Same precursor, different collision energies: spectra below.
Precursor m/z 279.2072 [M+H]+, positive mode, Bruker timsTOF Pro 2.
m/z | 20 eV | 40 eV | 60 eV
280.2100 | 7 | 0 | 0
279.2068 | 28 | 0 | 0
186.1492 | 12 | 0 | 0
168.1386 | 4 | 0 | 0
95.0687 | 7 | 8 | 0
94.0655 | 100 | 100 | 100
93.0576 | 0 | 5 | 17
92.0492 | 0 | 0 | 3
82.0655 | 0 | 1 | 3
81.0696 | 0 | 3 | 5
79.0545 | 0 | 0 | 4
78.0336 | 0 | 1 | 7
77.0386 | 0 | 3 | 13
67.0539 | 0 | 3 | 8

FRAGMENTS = 186.1492 C10H20NO2+; 94.0655 C6H8N+; 93.0576 C6H7N+; 77.0386 C6H5+
FORMULA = C16H26N2O2
SMILES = O=C(NCCc1ccc[nH]1)C(O)C1CCCCCCC1
